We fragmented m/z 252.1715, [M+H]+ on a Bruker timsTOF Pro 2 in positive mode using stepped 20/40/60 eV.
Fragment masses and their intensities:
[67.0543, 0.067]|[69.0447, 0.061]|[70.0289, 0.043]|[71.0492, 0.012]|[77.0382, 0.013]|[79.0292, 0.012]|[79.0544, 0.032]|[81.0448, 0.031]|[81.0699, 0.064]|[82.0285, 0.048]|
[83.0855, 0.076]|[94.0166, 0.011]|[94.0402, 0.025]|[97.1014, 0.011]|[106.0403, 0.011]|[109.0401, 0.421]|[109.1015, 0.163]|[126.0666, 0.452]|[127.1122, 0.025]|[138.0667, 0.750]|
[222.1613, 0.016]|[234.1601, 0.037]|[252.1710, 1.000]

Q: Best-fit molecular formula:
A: C13H21N3O2
Q: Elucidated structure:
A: COc1ccnc(NCC2CCOC2C(C)C)n1
